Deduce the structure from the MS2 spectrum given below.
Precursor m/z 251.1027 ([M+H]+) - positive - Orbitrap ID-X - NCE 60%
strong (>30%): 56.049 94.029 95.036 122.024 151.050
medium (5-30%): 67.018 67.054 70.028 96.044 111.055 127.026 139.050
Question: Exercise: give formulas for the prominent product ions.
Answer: 151.050 C7H7N2O2+; 122.024 C6H4NO2+; 94.029 C5H4NO+
Question: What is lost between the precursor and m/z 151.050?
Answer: C5H8O2
Question: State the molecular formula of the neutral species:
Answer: C12H14N2O4
Question: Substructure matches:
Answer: carboxylic acid; amide; pyridine
Question: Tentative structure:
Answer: C1CCC1(CNC(=O)c1cc[nH]c(=O)c1)C(=O)O
